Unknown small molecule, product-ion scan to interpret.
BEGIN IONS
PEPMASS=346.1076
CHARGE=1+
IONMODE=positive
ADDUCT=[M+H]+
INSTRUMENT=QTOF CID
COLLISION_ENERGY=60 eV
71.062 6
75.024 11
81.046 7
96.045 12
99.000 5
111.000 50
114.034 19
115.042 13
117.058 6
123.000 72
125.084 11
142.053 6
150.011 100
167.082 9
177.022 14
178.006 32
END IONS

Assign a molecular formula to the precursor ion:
C16H17ClN5O2+
What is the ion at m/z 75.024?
C6H3+
If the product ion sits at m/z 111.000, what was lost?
C10H13N5O2
Q: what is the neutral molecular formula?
C16H16ClN5O2
Predicted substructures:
amide, benzene ring, aryl chloride
Deduced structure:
CCCc1ncc(CNC(=O)c2cn(-c3ccccc3Cl)nn2)o1
